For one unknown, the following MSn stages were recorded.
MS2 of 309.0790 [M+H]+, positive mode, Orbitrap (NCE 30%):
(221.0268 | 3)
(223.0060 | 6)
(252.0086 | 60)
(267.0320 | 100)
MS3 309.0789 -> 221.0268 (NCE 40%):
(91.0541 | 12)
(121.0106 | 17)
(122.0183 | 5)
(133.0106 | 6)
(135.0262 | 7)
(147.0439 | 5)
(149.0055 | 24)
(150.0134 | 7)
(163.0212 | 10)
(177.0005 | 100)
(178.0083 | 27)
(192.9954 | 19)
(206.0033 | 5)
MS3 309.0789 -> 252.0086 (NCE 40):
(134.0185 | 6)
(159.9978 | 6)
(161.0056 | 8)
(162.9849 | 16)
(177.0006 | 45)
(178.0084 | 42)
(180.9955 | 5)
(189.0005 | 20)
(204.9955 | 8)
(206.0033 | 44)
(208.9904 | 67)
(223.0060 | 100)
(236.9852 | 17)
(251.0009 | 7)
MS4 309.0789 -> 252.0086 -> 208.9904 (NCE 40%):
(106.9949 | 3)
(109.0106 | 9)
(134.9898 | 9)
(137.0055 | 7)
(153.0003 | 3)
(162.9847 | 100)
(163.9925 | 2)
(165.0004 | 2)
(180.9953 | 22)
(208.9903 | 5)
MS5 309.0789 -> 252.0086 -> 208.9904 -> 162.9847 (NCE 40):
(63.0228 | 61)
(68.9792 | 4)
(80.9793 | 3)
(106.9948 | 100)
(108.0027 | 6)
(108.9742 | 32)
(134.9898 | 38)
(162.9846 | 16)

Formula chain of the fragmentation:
C15H17O5S+ -(C4H8O2)-> C11H9O3S+
C15H17O5S+ -(C4H9)-> C11H8O5S+ -(C2H3O)-> C9H5O4S+ -(CH2O2)-> C8H3O2S+
FORMULA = C15H16O5S
SMILES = COc1ccc2cc(C(=O)OC(C)C)sc(=O)c2c1OC
